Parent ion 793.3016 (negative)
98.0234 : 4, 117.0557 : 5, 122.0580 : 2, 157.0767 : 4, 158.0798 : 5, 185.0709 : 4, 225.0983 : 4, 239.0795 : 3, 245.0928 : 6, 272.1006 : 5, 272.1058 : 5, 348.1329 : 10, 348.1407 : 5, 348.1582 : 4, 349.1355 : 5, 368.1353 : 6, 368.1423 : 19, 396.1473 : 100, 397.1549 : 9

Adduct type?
[2M-H]-
Monoisotopic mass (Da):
397.1550
Neutral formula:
C20H20FN5O3
Structural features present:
amide; lactam; benzene ring; furan; aryl fluoride
Give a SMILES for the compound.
Cc1c(NC(=O)C2CC(=O)N(Cc3ccco3)C2)nnn1Cc1ccccc1F
MS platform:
Bruker timsTOF Pro 2
CE:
40 eV
Collision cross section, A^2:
274.3
